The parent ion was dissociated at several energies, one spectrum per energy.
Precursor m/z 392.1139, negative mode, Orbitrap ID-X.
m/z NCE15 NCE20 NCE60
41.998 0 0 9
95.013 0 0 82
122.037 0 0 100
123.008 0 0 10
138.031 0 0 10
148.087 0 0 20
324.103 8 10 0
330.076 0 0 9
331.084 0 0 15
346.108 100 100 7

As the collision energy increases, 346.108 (C21H16NO4-) gives way to 122.037 (C7H6O2-) as the dominant ion.
{"adduct": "[M+HCOO]-", "fragments": "346.108 C21H16NO4-, 331.084 C20H13NO4-, 122.037 C7H6O2-", "formula": "C21H17NO4", "smiles": "COc1cc(OC)cc(C(=O)Nc2ccc3c(c2)oc2ccccc23)c1", "name": "N-dibenzofuran-3-yl-3,5-dimethoxybenzamide"}
